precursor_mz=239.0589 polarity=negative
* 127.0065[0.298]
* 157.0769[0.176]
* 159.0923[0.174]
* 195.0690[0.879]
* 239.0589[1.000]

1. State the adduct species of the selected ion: [M-H]-
2. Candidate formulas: C10H13N2O3P (-0.8 ppm), C9H9FN4O3 (+1.3 ppm), C11H13ClN2O2 (-1.6 ppm), C6H14Cl2N6 (+2.0 ppm), C7H11F3N4S (+2.2 ppm); 8 CHNOPSFCl formulas within 5 ppm
3. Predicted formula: C11H13ClN2O2
4. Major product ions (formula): 195.0690 C10H12ClN2-, 159.0923 C10H11N2-, 157.0769 C10H9N2-, 127.0065 C5H4ClN2-
5. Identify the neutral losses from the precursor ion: CO2 (carbon dioxide) to 195.0690
6. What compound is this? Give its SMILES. O=C(O)C1CCN(c2ccc(Cl)cn2)CC1
7. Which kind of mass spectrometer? Orbitrap ID-X
8. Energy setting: 30% (normalized)
